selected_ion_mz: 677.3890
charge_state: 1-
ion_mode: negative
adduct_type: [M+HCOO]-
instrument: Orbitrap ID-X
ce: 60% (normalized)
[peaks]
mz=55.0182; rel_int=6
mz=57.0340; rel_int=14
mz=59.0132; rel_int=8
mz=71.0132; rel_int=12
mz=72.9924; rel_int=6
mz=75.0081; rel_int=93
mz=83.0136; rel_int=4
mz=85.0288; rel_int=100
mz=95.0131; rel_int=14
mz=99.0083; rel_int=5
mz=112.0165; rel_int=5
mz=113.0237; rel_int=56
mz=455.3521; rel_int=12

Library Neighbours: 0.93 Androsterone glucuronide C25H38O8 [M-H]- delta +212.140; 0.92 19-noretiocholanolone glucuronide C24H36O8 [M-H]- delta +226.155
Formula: C36H56O9
Precursor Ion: C37H57O11-
Class: Terpene glycosides
Np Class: Terpenoids; Triterpenoids
Smiles: CC1(C)CCC2(C(=O)O)CCC3(C)C(=CCC4C5(C)CCC(OC6OC(C(=O)O)C(O)C(O)C6O)C(C)(C)C5CCC43C)C2C1
Name: Calenduloside E
Reported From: Hedera taurica, Aralia elata, Hedera helix, Hedera canariensis, among others
